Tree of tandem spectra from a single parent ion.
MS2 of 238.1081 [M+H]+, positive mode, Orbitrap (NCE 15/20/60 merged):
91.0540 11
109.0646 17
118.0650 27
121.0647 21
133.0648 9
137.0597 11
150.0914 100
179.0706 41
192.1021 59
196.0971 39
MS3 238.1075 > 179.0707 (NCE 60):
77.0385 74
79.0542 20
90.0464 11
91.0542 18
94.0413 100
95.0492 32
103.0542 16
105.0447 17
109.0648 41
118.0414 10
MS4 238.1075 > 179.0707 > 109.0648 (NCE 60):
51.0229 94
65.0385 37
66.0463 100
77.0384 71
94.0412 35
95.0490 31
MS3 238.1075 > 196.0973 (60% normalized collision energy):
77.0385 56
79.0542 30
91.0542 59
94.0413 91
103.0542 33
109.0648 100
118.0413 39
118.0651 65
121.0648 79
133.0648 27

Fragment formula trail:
C12H16NO4+ -(C2H5NO)-> C10H11O3+ -(C3H2O2)-> C7H9O+
C12H16NO4+ -(C2H2O)-> C10H14NO3+
1. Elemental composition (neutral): C12H15NO4
2. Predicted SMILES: COc1ccc(CC(NC(C)=O)C(=O)O)cc1
3. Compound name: 2-acetamido-3-(4-methoxyphenyl)propanoic Acid
